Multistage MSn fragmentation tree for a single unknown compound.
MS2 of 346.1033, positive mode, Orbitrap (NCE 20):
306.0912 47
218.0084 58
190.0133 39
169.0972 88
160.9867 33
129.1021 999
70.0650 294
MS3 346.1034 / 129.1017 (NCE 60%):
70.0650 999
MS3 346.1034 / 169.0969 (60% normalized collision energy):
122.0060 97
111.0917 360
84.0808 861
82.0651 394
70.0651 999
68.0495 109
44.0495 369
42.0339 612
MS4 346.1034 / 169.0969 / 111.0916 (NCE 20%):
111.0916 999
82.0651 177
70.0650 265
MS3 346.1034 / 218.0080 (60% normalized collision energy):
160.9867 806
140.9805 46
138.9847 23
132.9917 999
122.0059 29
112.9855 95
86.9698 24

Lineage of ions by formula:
C14H18F2N3O3S+, minus C8H5F2NO2S gives C6H13N2O+
C14H18F2N3O3S+, minus C6H5F2NOS gives C8H13N2O2+, minus C2H2O2 gives C6H11N2+
C14H18F2N3O3S+, minus C6H12N2O gives C8H6F2NO2S+
1. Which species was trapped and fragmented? [M+H]+
2. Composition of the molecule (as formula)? C14H17F2N3O3S
3. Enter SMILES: CNC(=O)C1CCCN1C(=O)CNC(=O)c1ccsc1C(F)F
